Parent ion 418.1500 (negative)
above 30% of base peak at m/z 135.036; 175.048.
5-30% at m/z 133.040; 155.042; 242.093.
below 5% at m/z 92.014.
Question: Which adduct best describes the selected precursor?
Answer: [M-H]-
Question: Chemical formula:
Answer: C20H20F3N5O2
Question: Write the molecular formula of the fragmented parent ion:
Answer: C20H19F3N5O2-
Question: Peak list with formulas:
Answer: 242.093 C13H12N3O2-, 135.036 C7H4FN2-, 133.040 C7H5N2O-
Question: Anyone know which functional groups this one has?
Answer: amide, pyridine, piperidine, furan, pyrazole, trifluoromethyl
Question: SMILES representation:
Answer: CN(c1ncccc1C(F)(F)F)C1CCCN(C(=O)c2cc(-c3ccco3)[nH]n2)C1
Question: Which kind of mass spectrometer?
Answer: Orbitrap ID-X
Question: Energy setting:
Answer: NCE 60%
